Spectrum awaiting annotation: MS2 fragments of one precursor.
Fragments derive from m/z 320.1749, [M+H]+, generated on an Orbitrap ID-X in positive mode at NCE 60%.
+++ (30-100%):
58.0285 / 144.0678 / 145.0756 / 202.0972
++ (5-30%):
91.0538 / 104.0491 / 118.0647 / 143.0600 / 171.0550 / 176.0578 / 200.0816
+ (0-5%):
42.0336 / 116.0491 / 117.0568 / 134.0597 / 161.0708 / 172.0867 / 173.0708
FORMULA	C20H21N3O
SMILES	Cc1ccc(C(C)N(C)C(=O)c2ccc(-n3ccnc3)cc2)cc1
